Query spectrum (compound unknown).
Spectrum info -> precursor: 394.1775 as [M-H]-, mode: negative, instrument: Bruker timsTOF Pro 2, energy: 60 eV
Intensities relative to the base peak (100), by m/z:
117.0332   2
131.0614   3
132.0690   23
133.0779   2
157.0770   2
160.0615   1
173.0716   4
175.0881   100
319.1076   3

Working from [M-H]-: M = 394.1775 + 1.0073 = 395.1848 Da.
Candidate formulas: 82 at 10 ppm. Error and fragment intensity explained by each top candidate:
C22H25N3O4 +0.7 ppm, 100%
C17H26ClN7O2 +2.8 ppm, 100%
C16H26N7O3P +3.3 ppm, 100%
Rather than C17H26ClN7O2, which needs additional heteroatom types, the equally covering C22H25N3O4 is selected (+0.7 ppm, RDBE 12).
Diagnostic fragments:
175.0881 C10H11N2O-, loss of C12H13NO3
173.0716 C10H9N2O-, loss of C12H15NO3
132.0690 C8H8N2-, loss of C14H16NO4
Fragment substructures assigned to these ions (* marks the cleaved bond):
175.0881 *Nc1ccc2c(c1)CCN2C(C)=O
173.0716 *Nc1ccc2c(c1)CCN2C(C)=O
132.0690 *Nc1ccc2c(c1)CCN2*
On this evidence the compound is N-(1-acetyl-2,3-dihydro-1H-indol-5-yl)-3-acetamido-3-(4-methoxyphenyl)propanamide (C22H25N3O4), SMILES c1c(NC(=O)CC(NC(C)=O)c2ccc(OC)cc2)ccc2c1CCN2C(C)=O.
